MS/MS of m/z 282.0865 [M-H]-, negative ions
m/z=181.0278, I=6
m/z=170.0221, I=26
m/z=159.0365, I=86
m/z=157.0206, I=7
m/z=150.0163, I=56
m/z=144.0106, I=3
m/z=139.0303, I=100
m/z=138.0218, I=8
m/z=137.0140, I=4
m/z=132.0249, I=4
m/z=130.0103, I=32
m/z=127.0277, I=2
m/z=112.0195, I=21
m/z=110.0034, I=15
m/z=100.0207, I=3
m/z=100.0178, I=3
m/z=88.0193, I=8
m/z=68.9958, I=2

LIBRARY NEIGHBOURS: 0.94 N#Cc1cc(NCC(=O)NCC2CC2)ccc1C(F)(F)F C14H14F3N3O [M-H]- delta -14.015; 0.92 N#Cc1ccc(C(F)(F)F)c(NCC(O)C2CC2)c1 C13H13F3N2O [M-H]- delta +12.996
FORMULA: C13H12F3N3O
SMILES: C=CCNC(=O)CNc1ccc(C(F)(F)F)c(C#N)c1
INSTRUMENT: Bruker timsTOF Pro 2
COLLISION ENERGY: 60 eV
CCS: 157.2
